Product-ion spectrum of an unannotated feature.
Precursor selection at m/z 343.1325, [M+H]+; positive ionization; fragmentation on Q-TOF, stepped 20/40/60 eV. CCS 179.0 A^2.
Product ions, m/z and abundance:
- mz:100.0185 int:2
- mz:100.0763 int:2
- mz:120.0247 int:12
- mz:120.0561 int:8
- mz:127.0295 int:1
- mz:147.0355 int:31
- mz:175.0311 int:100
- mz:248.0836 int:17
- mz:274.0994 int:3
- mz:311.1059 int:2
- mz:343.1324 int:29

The [M+H]+ assignment implies a neutral mass of 343.1325 - 1.0073 = 342.1252 Da.
Of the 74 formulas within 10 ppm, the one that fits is C16H15FN6O2 (+3.4 ppm, RDBE 12).
Assign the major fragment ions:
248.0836 C12H11FN3O2+, loss of C4H5N3
175.0311 C9H4FN2O+, loss of C7H12N4O
147.0355 C8H4FN2+, loss of C8H12N4O2
120.0561 C6H6N3+, loss of C10H10FN3O2
Structural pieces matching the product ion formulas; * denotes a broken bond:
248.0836 *C(CN(*)C(=O)c1cc2nccnc2cc1F)OC
175.0311 *C(=O)c1cc2nccnc2cc1F
147.0355 *c1cc2nccnc2cc1F
Verdict: COC1CC(c2ncn[nH]2)N(C(=O)c2cc3nccnc3cc2F)C1 (formula C16H15FN6O2).
